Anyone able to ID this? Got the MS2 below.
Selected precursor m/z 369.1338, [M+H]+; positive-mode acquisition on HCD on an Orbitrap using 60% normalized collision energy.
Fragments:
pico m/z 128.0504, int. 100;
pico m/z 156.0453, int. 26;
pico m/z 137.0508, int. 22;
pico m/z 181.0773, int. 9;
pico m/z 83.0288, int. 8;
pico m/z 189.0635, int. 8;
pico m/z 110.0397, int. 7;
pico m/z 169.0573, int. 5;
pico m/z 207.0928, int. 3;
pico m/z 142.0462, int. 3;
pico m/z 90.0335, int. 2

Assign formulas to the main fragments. 189.0635 C8H8F3N2+; 181.0773 C9H10FN2O+; 137.0508 C7H6FN2+. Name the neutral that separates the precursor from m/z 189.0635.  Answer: C9H9FN2O. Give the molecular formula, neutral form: C17H16F4N4O. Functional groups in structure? amide, pyridine, piperazine, trifluoromethyl, aryl fluoride. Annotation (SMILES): Cc1cnc(C(=O)N2CCN(c3ccc(C(F)(F)F)cn3)CC2)c(F)c1.
